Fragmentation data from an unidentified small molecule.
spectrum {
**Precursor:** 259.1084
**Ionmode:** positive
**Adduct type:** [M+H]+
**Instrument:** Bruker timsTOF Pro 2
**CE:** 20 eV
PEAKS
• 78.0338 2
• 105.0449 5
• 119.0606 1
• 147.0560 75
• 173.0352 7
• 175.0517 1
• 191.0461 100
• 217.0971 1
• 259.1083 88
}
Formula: C14H14N2O3
Groups: ester, pyridine, pyrimidine
Smiles: C=C(C)CCOC(=O)c1cnc2ccccn2c1=O
Name: 3-methylbut-3-en-1-yl 4-oxo-4H-pyrido[1,2-a]pyrimidine-3-carboxylate
